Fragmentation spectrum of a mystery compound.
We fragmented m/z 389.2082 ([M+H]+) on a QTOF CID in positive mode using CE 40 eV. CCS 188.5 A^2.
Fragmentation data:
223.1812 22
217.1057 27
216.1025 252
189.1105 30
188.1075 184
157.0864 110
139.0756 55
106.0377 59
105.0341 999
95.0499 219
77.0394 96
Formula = C21H28N2O5
Smiles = C1CCC(C(=O)NCC(C(=O)O)C2CCOCC2)CN1C(=O)c1ccccc1
